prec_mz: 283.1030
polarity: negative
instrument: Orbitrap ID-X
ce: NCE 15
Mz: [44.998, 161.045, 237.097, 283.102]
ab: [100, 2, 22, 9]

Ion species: [M+HCOO]-. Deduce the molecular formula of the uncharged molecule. C9H18O7. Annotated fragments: 237.097 C9H17O7-; 44.998 CHO2-. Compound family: Organic oxygen compounds / Organooxygen compounds. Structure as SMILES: CC(O)COC1OC(CO)C(O)C(O)C1O.
